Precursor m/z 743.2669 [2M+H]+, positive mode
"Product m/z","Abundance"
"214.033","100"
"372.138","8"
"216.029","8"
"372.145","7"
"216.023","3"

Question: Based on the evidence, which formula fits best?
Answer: C19H21N3O3S
Question: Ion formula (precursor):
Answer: C38H43N6O6S2+
Question: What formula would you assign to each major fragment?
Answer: 214.033 C12H8NOS+
Question: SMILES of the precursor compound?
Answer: O=C(CCNCc1ccc(-c2nc3ccccc3s2)o1)N1CCOCC1
Question: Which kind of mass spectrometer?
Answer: Bruker timsTOF Pro 2
Question: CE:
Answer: 40 eV
Question: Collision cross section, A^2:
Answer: 261.0
